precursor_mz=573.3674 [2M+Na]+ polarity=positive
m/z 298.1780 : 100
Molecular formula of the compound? C17H25NO2
Product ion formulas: 298.1780 C17H25NNaO2+
How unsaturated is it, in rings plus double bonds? 6
Instrument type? Bruker timsTOF Pro 2
Energy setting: 20 eV
Collision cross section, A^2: 254.3
